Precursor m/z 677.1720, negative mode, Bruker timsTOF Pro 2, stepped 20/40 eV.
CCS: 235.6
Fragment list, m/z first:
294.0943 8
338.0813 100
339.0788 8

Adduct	[2M-H]-
Neutral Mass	339.0889
Formula	C14H17N3O5S
